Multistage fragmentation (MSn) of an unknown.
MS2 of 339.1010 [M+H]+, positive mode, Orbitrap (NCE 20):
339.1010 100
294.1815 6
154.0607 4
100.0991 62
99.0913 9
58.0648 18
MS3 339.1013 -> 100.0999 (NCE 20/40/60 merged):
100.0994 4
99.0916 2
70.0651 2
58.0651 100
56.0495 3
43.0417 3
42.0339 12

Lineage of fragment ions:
C15H19N2O5S+ -(C10H7O5S)-> C5H12N2+
Question: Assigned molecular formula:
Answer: C15H18N2O5S
Question: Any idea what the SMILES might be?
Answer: Cc1c(C(=O)O)oc2ccc(S(=O)(=O)N3CCN(C)CC3)cc12
